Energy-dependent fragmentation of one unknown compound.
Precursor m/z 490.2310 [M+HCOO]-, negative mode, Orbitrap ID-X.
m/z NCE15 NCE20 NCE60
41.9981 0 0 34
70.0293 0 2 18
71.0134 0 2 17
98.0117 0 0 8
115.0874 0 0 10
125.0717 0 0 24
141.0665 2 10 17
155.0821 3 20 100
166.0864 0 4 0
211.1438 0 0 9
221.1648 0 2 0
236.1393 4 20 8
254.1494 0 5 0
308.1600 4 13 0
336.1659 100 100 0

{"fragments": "236.1393 C12H18N3O2-; 155.0821 C7H11N2O2-; 141.0665 C6H9N2O2-; 125.0717 C6H9N2O-; 115.0874 C5H11N2O-; 71.0134 C3H3O2-; 70.0293 C3H4NO-; 41.9981 CNO-", "formula": "C22H31N5O5", "smiles": "CC(C)CC(NC(=O)OCc1ccccc1)C(=O)NC(C(=O)NCC(=O)C=[N+]=[N-])C(C)C", "name": "Z-Lvg-chn2"}
